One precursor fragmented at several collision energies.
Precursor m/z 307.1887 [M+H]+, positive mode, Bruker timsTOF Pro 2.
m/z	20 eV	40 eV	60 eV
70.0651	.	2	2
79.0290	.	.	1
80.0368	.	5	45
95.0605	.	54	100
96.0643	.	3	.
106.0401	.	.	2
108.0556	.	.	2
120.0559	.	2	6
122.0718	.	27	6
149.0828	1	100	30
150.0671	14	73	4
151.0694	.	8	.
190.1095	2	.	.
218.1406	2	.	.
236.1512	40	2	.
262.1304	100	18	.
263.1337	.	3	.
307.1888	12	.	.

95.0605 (C5H7N2+) becomes the base peak at high energy, while 262.1304 (C12H16N5O2+) holds that role at low energy.
1. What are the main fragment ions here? 262.1304 C12H16N5O2+, 236.1512 C11H18N5O+, 150.0671 C7H8N3O+, 149.0828 C7H9N4+, 122.0718 C6H8N3+, 95.0605 C5H7N2+, 80.0368 C4H4N2+
2. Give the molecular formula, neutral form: C14H22N6O2
3. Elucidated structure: CCNC(=O)N1CCC(NC(=O)c2cnc(N(C)C)cn2)C1
